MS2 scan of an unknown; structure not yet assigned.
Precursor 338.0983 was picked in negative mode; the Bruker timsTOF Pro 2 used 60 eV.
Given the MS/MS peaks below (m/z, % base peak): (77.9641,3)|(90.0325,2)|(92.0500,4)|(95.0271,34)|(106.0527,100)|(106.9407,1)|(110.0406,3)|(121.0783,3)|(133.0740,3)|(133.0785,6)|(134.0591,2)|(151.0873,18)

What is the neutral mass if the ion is [M-H]-? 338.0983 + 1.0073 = 339.1056 Da.
Taking C15H18FN3O3S from the 73 candidates at 10 ppm (+0.8 ppm error, RDBE 8).
Interpreting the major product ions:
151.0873 C8H11N2O-, loss of C7H6FNO2S
92.0500 C6H6N-, loss of C9H11FN2O3S
77.9641 NO2S-, loss of C15H17FN2O
Fragment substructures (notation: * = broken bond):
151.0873 *C1CCCOC1c1cn[nH]c1
77.9641 *NS(*)(=O)=O
Output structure O=S(=O)(NCC1CCCOC1c1cn[nH]c1)c1ccccc1F, formula C15H18FN3O3S.
